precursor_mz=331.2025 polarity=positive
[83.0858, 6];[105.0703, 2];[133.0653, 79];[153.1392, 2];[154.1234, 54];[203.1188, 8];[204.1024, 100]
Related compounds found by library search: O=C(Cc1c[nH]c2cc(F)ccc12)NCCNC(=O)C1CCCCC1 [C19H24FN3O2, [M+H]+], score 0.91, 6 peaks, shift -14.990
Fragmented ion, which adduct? [M+H]+
Formula: C19H26N2O3
Which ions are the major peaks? 204.1024 C12H14NO2+, 154.1234 C9H16NO+, 133.0653 C9H9O+
Neutral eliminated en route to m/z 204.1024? C7H13NO
2D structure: c1cc2c(cc1CC(=O)NCCNC(=O)CC1CCCC1)CCO2
Instrument: Bruker timsTOF Pro 2
Collision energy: 40 eV
CCS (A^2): 191.3
